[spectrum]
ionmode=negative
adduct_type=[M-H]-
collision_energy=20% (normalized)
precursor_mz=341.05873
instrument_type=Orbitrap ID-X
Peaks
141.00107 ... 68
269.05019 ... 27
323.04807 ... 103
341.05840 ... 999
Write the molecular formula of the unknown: C17H14N2O4S. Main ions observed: 323.04807 C17H11N2O3S-; 141.00107 C6H5O2S-. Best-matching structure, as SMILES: O=C(C=CC#Cc1cccc(NS(=O)(=O)c2ccccc2)c1)NO. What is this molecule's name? oxamflatin.
